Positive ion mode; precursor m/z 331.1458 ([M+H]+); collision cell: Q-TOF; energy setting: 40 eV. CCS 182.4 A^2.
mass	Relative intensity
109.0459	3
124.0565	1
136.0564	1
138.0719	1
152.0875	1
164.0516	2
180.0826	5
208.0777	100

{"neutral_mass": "330.1380", "precursor_ion": "C18H20FN2O3+", "fragments": "208.0777 C11H11FNO2+, 180.0826 C10H11FNO+", "diagnostic_ions": "109.0459 = fluorobenzyl", "formula": "C18H19FN2O3", "rdbe": "10", "groups": "amide; phenol; aniline nitrogen; benzene ring; morpholine; aryl fluoride", "smiles": "Cc1ccc(O)c(NC(=O)c2ccc(N3CCOCC3)c(F)c2)c1"}
